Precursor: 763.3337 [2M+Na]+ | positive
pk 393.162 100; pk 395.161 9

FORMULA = C18H27FN2O3S
PRECURSOR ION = C36H54F2N4NaO6S2+
INSTRUMENT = Bruker timsTOF Pro 2
COLLISION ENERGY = 40 eV
CCS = 269.2
